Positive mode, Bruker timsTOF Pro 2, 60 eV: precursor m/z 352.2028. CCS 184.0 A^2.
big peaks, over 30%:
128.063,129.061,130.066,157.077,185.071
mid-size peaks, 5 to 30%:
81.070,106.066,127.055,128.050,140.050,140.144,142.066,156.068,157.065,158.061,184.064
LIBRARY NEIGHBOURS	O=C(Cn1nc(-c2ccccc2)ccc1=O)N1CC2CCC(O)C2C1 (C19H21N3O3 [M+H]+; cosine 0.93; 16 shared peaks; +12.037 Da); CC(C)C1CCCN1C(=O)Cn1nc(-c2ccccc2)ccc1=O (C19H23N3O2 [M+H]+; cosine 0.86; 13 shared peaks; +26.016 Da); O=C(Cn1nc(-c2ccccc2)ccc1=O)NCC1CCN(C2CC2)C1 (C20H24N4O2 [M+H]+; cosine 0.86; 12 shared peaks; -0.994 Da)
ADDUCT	[M+H]+
NEUTRAL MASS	351.1947
FORMULA	C21H25N3O2
FRAGMENTS	185.071 C11H9N2O+, 184.064 C11H8N2O+, 157.077 C10H9N2+, 156.068 C10H8N2+, 140.144 C9H18N+, 106.066 C7H8N+, 81.070 C6H9+
SMILES	O=C(Cn1nc(-c2ccccc2)ccc1=O)N1CCCC2(CCCC2)C1
